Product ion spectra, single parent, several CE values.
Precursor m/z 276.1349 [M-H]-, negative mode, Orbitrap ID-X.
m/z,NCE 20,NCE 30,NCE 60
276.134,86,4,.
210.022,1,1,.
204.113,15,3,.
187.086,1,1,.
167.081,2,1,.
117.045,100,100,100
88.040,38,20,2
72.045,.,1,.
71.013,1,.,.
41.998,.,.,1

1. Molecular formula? C14H19N3O3
2. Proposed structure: c1ccc2ncn(CC(C)(CO)NC(=O)C(C)O)c2c1
